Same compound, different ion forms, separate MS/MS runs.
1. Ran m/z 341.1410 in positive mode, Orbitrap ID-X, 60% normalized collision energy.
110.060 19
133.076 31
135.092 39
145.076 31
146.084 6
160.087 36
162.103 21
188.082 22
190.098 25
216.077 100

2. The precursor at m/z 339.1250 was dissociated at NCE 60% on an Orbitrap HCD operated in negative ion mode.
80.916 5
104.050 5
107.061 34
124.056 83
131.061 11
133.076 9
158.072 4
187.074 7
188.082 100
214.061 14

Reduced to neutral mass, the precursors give 340.1337 from 341.1410 as [M+H]+, 340.1323 from 339.1250 as [M-H]-.
Q: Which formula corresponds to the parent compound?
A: C18H17FN4O2
Q: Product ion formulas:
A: from the [M+H]+ precursor, 216.077 C11H10N3O2+; 190.098 C10H12N3O+; 160.087 C9H10N3+; 145.076 C9H9N2+; 133.076 C8H9N2+
Q: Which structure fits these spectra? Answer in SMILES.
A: c12cc(C)ccn1c(=O)c(NC(=O)Nc1ccc(C)c(F)c1)c(C)n2
